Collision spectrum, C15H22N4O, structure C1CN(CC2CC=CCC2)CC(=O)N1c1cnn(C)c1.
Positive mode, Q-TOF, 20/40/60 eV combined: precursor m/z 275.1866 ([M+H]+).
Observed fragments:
95.0609[0.16] = C5H7N2+
96.0583[0.16]
124.0875[0.61] = C6H10N3+
138.1030[0.23] = C7H12N3+
150.1282[0.43] = C10H16N+
167.1296[0.21] = C8H15N4+
247.1922[1.00] = C14H23N4+
275.1871[0.32] = C15H23N4O+
